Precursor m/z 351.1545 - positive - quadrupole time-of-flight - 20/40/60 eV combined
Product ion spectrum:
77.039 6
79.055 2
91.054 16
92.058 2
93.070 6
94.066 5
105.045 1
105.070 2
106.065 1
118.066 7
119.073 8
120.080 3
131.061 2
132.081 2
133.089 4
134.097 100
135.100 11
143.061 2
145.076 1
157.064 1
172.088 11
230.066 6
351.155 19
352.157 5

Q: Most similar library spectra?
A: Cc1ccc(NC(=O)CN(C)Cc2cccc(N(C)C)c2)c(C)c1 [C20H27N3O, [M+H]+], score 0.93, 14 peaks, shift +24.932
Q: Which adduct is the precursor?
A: [M+H]+
Q: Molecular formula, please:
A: C16H17F3N6
Q: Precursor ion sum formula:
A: C16H18F3N6+
Q: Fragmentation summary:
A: 134.097 C9H12N+, 118.066 C8H8N+, 93.070 C7H9+, 91.054 C7H7+, 77.039 C6H5+
Q: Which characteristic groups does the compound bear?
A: aniline nitrogen; benzene ring; imidazole; pyrimidine; trifluoromethyl
Q: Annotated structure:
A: CN(C)c1cccc(CN(C)c2nc(C(F)(F)F)nc3[nH]cnc23)c1
